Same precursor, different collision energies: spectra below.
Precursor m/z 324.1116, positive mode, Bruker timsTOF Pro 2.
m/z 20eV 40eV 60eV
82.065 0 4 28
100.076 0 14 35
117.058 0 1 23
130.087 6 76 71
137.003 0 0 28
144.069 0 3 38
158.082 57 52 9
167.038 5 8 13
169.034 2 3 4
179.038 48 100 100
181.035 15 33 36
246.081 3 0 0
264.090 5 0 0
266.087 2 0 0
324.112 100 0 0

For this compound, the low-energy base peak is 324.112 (C15H19ClN3O3+) and the high-energy base peak is 179.038 (C9H8ClN2+).
So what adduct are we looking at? [M+H]+. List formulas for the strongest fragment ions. 179.038 C9H8ClN2+; 167.038 C8H8ClN2+; 158.082 C7H12NO3+; 144.069 C9H8N2+; 130.087 C6H12NO2+; 100.076 C5H10NO+; 82.065 C5H8N+. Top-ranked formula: C15H18ClN3O3. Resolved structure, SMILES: COC(=O)C1CC(O)CN1Cc1nc2cc(Cl)ccc2n1C. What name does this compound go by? methyl 1-[(5-chloro-1-methyl-1H-1,3-benzodiazol-2-yl)methyl]-4-hydroxypyrrolidine-2-carboxylate.
